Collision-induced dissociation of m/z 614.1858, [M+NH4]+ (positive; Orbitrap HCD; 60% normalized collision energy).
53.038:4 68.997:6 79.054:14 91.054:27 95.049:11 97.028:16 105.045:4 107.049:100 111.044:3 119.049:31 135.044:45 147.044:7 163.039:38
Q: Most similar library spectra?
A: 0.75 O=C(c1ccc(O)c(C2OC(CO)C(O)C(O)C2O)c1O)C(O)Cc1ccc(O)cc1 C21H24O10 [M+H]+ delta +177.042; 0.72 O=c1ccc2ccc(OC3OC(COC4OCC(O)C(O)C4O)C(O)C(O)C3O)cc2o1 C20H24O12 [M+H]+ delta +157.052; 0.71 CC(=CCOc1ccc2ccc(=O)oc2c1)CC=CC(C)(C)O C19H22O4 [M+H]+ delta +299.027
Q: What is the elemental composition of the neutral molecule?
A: C30H28O13
Q: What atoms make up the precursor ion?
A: C30H32NO13+
Q: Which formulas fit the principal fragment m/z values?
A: 163.039 C9H7O3+; 135.044 C8H7O2+; 119.049 C8H7O+; 107.049 C7H7O+; 97.028 C5H5O2+; 95.049 C6H7O+; 91.054 C7H7+; 79.054 C6H7+
Q: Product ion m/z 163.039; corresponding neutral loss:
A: C21H25NO10
Q: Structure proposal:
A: O=C1C=CC(O)(C=CC(=O)OCC2OC(Oc3ccc(O)cc3)C(O)C(OC(=O)C=CC3(O)C=CC(=O)C=C3)C2O)C=C1
